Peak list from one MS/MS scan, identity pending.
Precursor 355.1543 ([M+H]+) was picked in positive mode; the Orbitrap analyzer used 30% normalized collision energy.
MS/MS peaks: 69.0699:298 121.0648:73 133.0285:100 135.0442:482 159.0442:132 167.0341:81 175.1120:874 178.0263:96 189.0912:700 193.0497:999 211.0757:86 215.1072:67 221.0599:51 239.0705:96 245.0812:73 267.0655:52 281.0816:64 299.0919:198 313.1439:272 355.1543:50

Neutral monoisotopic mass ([M+H]+): 355.1543 - 1.0073 = 354.1470 Da
31 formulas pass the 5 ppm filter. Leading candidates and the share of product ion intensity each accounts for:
C21H22O5 +0.8 ppm, 100%
C19H24F2O2S +1.5 ppm, 97%
C15H23N4O4P +3.8 ppm, 91%
Given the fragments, C21H22O5 is the most plausible formula (+0.8 ppm; RDBE 11).
Formulas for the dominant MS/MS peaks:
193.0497 C10H9O4+, loss of C11H14O
189.0912 C12H13O2+, loss of C9H10O3
175.1120 C12H15O+, loss of C9H8O4
135.0442 C8H7O2+, loss of C13H16O3
69.0699 C5H9+, loss of C16H14O5; prenyl cation
Cleavage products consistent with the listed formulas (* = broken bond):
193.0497 *C(=O)C=Cc1ccc(O)c(O)c1OC
189.0912 *C(=O)c1ccc(O)c(CC=C(C)C)c1
175.1120 *C(=O)c1ccc(*)c(CC=C(C)C)c1
69.0699 *CC=C(C)C
Class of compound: Linear 1,3-diarylpropanoids / Chalcones and dihydrochalcones
Where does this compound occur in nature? Glycyrrhiza inflata
What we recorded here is Licochalcone D, with formula C21H22O5 and SMILES COc1c(C=CC(=O)c2ccc(O)c(CC=C(C)C)c2)ccc(O)c1O.
